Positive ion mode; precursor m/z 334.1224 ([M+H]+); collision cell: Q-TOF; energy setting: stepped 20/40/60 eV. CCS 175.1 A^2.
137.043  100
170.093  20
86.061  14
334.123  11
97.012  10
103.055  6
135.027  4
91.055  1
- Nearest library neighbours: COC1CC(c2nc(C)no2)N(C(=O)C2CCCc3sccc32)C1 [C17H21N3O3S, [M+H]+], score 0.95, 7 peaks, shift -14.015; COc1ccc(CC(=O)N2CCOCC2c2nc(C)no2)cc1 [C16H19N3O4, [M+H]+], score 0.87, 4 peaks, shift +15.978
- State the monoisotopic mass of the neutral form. 333.1147
- Formula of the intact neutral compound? C16H19N3O3S
- Precursor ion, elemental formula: C16H20N3O3S+
- Fragment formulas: 170.093 C7H12N3O2+; 137.043 C8H9S+; 86.061 C4H8NO+
- Note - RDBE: 9
- Annotation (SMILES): n1oc(C2CC(O)CN2C(=O)C2CCCc3sccc32)nc1C
